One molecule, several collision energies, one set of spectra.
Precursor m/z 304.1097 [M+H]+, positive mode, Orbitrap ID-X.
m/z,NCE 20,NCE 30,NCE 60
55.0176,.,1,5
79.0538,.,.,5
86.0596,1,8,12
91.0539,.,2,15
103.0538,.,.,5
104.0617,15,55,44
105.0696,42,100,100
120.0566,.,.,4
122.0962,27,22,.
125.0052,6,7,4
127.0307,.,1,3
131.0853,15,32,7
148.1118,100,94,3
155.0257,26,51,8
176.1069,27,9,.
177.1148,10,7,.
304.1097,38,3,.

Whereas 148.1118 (C10H14N+) is the most intense fragment under gentle conditions, 105.0696 (C8H9+) prevails under harsh ones.
{"fragments": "176.1069 C11H14NO+; 155.0257 C8H8ClO+; 148.1118 C10H14N+; 122.0962 C8H12N+; 105.0696 C8H9+; 104.0617 C8H8+; 91.0539 C7H7+; 86.0596 C4H8NO+", "formula": "C17H18ClNO2", "smiles": "CC(Oc1ccccc1Cl)C(=O)NCCc1ccccc1", "name": "2-(2-chlorophenoxy)-N-(2-phenylethyl)propanamide"}
